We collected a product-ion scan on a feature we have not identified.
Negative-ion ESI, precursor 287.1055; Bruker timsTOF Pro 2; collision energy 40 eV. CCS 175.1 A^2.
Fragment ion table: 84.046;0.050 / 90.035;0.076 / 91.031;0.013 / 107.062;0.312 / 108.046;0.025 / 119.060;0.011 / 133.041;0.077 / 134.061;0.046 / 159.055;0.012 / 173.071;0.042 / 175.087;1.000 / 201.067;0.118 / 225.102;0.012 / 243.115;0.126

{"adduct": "[M-H]-", "formula": "C15H16N2O4", "smiles": "O=C(Nc1cccc(NC(=O)C2(C(=O)O)CC2)c1)C1CC1"}
